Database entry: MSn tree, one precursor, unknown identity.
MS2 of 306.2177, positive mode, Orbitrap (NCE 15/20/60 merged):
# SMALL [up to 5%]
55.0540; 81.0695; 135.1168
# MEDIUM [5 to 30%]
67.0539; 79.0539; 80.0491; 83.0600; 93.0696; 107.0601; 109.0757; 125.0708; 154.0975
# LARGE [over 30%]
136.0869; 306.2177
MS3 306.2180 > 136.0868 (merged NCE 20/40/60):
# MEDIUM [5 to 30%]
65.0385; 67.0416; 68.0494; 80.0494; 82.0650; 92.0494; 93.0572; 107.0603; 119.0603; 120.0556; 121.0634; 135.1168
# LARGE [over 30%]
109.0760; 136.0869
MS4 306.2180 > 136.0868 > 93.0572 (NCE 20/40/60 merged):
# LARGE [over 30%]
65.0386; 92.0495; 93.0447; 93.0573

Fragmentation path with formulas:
C17H28N3O2+ -(C10H18O2)-> C7H10N3+ -(CH3N2)-> C6H7N+
{"adduct": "[M+H]+", "formula": "C17H27N3O2", "smiles": "Cn1nccc1C1(O)CN(C(=O)CCCC2CCCCC2)C1"}
